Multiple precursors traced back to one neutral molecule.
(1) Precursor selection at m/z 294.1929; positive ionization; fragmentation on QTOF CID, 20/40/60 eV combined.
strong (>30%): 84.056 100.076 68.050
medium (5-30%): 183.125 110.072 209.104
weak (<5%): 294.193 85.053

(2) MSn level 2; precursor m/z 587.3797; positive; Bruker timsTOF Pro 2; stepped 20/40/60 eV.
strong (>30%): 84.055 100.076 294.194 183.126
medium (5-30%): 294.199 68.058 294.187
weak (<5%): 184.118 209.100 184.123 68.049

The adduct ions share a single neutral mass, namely 293.1856 from 294.1929 as [M+H]+, 293.1862 from 587.3797 as [2M+H]+.
Proposed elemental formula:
C14H23N5O2
Exercise: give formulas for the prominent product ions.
from the [2M+H]+ precursor, 294.194 C14H24N5O2+, 184.118 C7H14N5O+, 100.076 C5H10NO+, 84.055 C3H6N3+
Inferred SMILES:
C(C)C1CC1NC(=O)N1CC(OC)CC1c1nncn1C
